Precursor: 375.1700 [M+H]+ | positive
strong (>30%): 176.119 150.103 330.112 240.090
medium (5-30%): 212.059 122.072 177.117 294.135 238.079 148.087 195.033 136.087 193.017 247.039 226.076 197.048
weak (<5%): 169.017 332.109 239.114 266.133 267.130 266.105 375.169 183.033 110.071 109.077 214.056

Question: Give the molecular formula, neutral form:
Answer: C18H23ClN6O
Question: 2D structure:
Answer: CN(C)C(=O)c1cnc(N2CCCN(c3ccc(C)nn3)CC2)c(Cl)c1
Question: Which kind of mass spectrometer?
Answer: Bruker timsTOF Pro 2
Question: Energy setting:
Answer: 40 eV
Question: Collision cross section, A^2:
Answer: 179.0
